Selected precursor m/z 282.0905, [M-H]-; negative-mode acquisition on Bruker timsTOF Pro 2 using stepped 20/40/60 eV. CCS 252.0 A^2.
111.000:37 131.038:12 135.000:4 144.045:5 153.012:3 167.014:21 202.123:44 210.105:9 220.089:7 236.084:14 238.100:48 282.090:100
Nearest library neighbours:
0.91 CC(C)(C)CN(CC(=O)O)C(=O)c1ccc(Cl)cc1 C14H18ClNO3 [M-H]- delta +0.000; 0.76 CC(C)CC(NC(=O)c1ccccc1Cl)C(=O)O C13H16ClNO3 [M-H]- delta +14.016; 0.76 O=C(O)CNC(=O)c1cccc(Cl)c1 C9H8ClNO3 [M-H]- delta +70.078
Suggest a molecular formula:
C14H18ClNO3
Neutral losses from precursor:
CO2 (carbon dioxide) to 238.100
Output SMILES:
CC(C)(C)CN(CC(=O)O)C(=O)c1cccc(Cl)c1
Library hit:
2-[1-(3-chlorophenyl)-N-(2,2-dimethylpropyl)formamido]acetic acid
